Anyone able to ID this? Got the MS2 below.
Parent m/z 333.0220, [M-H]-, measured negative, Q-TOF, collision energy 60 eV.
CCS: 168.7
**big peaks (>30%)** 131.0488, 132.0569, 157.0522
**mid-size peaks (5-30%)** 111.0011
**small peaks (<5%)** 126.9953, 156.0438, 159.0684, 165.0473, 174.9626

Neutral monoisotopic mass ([M-H]-): 333.0220 + 1.0073 = 334.0293 Da
Formula: C14H11ClN4O2S, +0.5 ppm, RDBE 11 (one of 119 candidates at 10 ppm).
Which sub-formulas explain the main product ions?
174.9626 C6H4ClO2S-, loss of C8H6N4
157.0522 C8H5N4-, loss of C6H5ClO2S
111.0011 C6H4Cl-, loss of C8H6N4O2S
Portions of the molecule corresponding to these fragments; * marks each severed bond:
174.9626 *S(=O)(=O)c1cccc(Cl)c1
157.0522 *Nc1cnccc1-n1cccn1
111.0011 *c1cccc(Cl)c1
Verdict: O=S(=O)(Nc1cnccc1-n1cccn1)c1cccc(Cl)c1 (formula C14H11ClN4O2S).
